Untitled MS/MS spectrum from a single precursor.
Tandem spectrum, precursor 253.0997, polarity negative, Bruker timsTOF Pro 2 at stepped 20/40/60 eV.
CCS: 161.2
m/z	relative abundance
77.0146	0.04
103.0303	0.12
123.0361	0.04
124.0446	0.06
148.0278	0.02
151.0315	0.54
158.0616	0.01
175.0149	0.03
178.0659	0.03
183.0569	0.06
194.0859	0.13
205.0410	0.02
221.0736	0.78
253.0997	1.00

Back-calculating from [M-H]-, 253.0997 + 1.0073 yields a neutral mass of 254.1070 Da.
With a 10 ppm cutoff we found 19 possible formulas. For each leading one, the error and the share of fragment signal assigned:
C13H19O3P -0.8 ppm, 74%
C12H15FN2O3 +1.2 ppm, 91%
C7H16ClFN6O +4.6 ppm, 46%
C6H16FN6O2P +5.3 ppm, 47%
C7H18N4O4S +8.3 ppm, 43%
m/z 158.0616 fits C10H8NO- from C12H15FN2O3 but has no sub-formula in C13H19O3P.
Fragment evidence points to C12H15FN2O3; deviation +1.2 ppm, 6 rings plus double bonds.
So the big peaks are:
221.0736 C11H10FN2O2-, loss of methanol (CH4O)
194.0859 C10H11FN2O-, loss of C2H3O2
183.0569 C11H7N2O-, loss of CH7FO2
151.0315 C7H4FN2O-, loss of C5H10O2
124.0446 C6H5FN2-, loss of C6H9O3
123.0361 C6H4FN2-, loss of C6H10O3
103.0303 C6H3N2-, loss of C6H11FO3
Observed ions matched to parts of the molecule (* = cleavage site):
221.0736 *C(=O)Nc1ccc(NC(=O)C(C)C)cc1F
194.0859 *Nc1ccc(NC(=O)C(C)C)cc1F
124.0446 *Nc1ccc(N*)c(F)c1
123.0361 *Nc1ccc(N*)c(F)c1
Identified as methyl N-[2-fluoro-4-(2-methylpropanamido)phenyl]carbamate (C12H15FN2O3); SMILES: COC(=O)Nc1ccc(NC(=O)C(C)C)cc1F
